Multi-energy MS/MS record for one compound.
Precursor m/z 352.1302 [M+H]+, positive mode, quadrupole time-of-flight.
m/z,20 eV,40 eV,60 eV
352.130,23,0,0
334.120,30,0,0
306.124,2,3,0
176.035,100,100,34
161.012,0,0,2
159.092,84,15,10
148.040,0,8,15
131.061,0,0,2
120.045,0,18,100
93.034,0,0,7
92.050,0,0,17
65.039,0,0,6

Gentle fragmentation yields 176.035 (C9H6NO3+) as the main ion, while stronger fragmentation makes 120.045 (C7H6NO+) the main ion.
1. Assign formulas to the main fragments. 334.120 C19H16N3O3+; 176.035 C9H6NO3+; 159.092 C10H11N2+; 148.040 C8H6NO2+; 120.045 C7H6NO+; 92.050 C6H6N+
2. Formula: C19H17N3O4
3. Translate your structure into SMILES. Cn1c(=O)oc2c(C(=O)Nc3ccccc3N3CCCC3=O)cccc21
